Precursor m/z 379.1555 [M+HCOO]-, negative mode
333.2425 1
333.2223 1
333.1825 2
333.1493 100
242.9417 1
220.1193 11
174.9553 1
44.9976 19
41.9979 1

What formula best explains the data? C15H22N6OS. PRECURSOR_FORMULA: C16H23N6O3S-. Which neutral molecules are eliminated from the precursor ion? CH2O2 (formic acid from the adduct) to 333.1493. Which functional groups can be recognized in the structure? amide, thiazole, pyrimidine. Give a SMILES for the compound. CCNc1cc(NCCNC(=O)c2sc(C)nc2C)nc(C)n1. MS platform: Orbitrap ID-X. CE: NCE 15.
